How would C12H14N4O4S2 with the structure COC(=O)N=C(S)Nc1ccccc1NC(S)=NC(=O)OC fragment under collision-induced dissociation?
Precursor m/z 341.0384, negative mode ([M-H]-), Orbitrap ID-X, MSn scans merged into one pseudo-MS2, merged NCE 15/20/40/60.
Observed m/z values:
41.014[3]
41.998[7]
57.975[29]
117.046[46]
132.056[10]
149.018[100]
158.036[62]
190.062[15]
